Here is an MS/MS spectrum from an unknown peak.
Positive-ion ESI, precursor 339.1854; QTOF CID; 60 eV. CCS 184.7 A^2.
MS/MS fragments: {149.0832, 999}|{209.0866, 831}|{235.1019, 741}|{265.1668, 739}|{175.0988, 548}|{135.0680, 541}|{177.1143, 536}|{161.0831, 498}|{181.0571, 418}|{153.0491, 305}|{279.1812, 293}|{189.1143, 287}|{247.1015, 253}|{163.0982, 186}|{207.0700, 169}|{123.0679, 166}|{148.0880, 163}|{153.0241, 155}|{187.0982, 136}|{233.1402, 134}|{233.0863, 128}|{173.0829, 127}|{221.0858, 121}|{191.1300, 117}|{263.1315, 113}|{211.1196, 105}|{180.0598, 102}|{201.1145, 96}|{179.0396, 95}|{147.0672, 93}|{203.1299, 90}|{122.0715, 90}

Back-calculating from [M+H]+, 339.1854 - 1.0073 yields a neutral mass of 338.1781 Da.
formula_candidates=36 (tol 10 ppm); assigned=C16H26N4O2S; error=+1.4 ppm; rdbe=6
MS2 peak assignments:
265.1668 C13H21N4O2+, loss of C3H6S
235.1019 C11H15N4S+, loss of C5H12O2
209.0866 C9H13N4S+, loss of C7H14O2
177.1143 C9H13N4+, loss of C7H14O2S
175.0988 C9H11N4+, loss of C7H16O2S
149.0832 C7H9N4+, loss of C9H18O2S
135.0680 C6H7N4+, loss of C10H20O2S
The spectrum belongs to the C16H26N4O2S compound COCC1CN(c2cc(N3CCSCC3)ncn2)CC(C)(C)O1.
